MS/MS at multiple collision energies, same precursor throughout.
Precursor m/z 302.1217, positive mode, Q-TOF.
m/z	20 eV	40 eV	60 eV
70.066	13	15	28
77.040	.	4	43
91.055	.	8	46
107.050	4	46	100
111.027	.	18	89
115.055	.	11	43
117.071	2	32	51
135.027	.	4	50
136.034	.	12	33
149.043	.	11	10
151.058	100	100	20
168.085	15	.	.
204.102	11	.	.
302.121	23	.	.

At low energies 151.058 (C9H11S+) dominates the spectrum; 107.050 (C7H7O+) does so at high energies.
adduct: [M+H]+
formula: C17H19NO2S
smiles: c1(CC(=O)N2CCCC2c2ccc(C)s2)cccc(O)c1
